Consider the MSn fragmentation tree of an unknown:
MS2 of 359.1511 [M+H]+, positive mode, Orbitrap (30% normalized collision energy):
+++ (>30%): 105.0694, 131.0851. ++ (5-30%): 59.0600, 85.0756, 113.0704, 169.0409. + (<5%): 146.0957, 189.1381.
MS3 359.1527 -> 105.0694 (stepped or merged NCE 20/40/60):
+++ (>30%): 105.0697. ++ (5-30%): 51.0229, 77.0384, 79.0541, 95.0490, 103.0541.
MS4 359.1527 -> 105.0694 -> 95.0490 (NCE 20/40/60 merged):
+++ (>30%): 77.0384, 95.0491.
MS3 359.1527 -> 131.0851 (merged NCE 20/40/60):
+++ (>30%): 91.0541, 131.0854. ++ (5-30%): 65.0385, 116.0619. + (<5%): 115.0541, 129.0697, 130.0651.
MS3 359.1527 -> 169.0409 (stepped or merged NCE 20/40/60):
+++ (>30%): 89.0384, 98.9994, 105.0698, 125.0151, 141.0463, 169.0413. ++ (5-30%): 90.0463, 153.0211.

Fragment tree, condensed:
C20H24ClN2O2+ -(C12H15ClN2O2)-> C8H9+
C20H24ClN2O2+ -(C10H13ClN2O2)-> C10H11+
C20H24ClN2O2+ -(C11H14N2O)-> C9H10ClO+
Formula: C20H23ClN2O2
Smiles: Cc1cc(OC(C)C(=O)NN=CCC(C)c2ccccc2)ccc1Cl
